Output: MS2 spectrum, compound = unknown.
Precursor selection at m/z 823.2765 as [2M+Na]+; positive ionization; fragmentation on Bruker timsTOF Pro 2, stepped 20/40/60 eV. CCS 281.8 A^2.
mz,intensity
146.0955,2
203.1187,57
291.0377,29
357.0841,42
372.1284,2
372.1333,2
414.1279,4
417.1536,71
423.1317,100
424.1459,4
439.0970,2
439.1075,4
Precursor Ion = C48H40N4NaO8+
Formula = C24H20N2O4
Smiles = O=C1C2C3C=CC(C3)C2C(=O)N1c1cccc(N2C(=O)C3C4C=CC(C4)C3C2=O)c1
